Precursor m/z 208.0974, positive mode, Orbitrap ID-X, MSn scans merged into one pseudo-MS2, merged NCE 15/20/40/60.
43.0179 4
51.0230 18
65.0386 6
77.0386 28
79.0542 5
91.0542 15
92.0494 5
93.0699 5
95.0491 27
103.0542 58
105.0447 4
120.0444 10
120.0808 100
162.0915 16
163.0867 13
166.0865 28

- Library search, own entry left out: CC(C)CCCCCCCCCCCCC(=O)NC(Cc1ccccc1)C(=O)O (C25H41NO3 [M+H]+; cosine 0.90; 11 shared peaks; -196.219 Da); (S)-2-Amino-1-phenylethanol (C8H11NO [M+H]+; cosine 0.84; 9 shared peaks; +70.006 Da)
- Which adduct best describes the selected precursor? [M+H]+
- Best-fit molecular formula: C11H13NO3
- Compound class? Amino acids, peptides, and analogues
- Biosynthetic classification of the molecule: Amino acids and Peptides > Small peptides
- Known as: N-Acetyl-L-phenylalanine
- Annotation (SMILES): c1ccccc1CC(NC(C)=O)C(=O)O
- Documented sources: Caenorhabditis elegans
